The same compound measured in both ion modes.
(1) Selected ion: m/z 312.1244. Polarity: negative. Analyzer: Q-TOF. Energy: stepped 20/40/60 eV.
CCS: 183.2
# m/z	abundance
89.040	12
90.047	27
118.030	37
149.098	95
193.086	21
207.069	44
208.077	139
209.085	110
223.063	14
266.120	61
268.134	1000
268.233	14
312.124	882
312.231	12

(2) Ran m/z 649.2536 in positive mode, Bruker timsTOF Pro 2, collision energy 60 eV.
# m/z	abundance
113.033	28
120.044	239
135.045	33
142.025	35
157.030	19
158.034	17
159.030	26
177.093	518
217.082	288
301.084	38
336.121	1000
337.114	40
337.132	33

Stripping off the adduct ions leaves 313.1317 from 312.1244 as [M-H]-; 313.1322 from 649.2536 as [2M+Na]+.
Formula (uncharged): C18H19NO4. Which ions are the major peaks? from the [M-H]- precursor, 268.134 C17H18NO2-, 266.120 C17H16NO2-, 209.085 C14H11NO-, 208.077 C14H10NO-, 149.098 C10H13O-. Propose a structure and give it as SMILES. CC(C)OCc1ccc(C(=O)Nc2ccccc2C(=O)O)cc1.
